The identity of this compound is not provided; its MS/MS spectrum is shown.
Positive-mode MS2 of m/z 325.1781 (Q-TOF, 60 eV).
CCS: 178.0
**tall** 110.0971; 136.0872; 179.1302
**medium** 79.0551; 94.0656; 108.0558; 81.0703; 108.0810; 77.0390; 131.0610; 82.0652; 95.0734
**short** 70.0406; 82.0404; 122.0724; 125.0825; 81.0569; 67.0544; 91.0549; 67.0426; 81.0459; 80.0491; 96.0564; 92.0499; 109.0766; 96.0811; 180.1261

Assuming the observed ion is [M+H]+, M is 325.1781 - 1.0073 = 324.1708 Da.
34 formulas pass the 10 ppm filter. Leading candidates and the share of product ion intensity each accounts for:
C14H21FN6O2 -0.6 ppm, 100%
C17H20N6O +3.0 ppm, 100%
C16H24N2O5 +7.1 ppm, 100%
In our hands C17H20N6O and C16H24N2O5 covered the product ions equally; we went with C17H20N6O (+3.0 ppm, RDBE 11).
Annotated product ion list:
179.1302 C9H15N4+, loss of C8H6N2O
136.0872 C7H10N3+, loss of C10H11N3O
110.0971 C7H12N+, loss of C10H9N5O
94.0656 C6H8N+, loss of C11H13N5O
79.0551 C6H7+, loss of C11H14N6O
Structural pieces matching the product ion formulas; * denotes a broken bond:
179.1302 *CN1CCCC(Cn2cncn2)C1
110.0971 *CC1CCCN(C*)C1
79.0551 *c1ccccc1
Assigned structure c1ccc(-c2noc(CN3CCCC(Cn4cncn4)C3)n2)cc1; molecular formula C17H20N6O.
Stereo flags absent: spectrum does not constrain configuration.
